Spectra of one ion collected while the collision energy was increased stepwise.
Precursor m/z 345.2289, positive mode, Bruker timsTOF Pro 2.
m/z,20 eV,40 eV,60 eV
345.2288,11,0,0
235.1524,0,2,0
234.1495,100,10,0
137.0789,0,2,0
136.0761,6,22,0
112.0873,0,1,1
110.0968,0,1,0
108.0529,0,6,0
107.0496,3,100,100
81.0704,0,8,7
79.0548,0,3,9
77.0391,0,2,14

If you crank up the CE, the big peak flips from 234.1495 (C14H20NO2+) to 107.0496 (C7H7O+).
adduct	[M+H]+
fragments	234.1495 C14H20NO2+, 136.0761 C8H10NO+, 107.0496 C7H7O+, 77.0391 C6H5+
formula	C19H28N4O2
smiles	CCc1nnc(CN(Cc2cccc(O)c2)C2CCC(O)CC2)n1C
